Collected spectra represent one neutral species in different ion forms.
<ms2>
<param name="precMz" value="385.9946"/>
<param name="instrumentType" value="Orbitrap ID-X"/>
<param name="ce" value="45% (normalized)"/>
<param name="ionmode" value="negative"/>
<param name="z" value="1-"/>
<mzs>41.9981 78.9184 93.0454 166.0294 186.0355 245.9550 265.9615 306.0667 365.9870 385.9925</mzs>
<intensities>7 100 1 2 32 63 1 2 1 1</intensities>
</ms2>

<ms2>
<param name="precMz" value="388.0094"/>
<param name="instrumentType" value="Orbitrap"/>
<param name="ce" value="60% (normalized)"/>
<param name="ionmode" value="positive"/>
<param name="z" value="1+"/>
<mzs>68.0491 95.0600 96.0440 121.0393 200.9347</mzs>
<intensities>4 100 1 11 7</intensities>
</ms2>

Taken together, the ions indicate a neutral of 387.0019 from 385.9946 as [M-H]-, 387.0021 from 388.0094 as [M+H]+.
- Empirical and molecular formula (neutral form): C17H11BrFN3O2
- Assigned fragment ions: from the [M-H]- precursor, 245.9550 C11H5BrNO-, 78.9184 Br-, 41.9981 CNO-
- Putative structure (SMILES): O=C(Nc1cccnc1)c1cc(C(=O)c2c(F)cccc2Br)c[nH]1
- Can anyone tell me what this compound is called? ERK5-IN-2
